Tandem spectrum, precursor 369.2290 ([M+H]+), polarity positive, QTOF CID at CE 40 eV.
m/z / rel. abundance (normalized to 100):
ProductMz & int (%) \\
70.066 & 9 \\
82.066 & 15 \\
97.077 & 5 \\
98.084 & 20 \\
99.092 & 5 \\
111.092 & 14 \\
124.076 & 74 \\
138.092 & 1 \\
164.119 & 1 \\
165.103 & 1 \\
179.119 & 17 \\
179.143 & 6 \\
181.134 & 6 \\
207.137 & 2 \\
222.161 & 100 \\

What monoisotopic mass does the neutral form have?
368.2212
Molecular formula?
C21H28N4O2
How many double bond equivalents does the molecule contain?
10
Can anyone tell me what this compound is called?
1-(2,3-dihydro-1H-indol-1-yl)-2-{4-[2-(3,5-dimethyl-1,2-oxazol-4-yl)ethyl]piperazin-1-yl}ethan-1-one
Molecular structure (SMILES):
Cc1noc(C)c1CCN1CCN(CC(=O)N2CCc3ccccc32)CC1
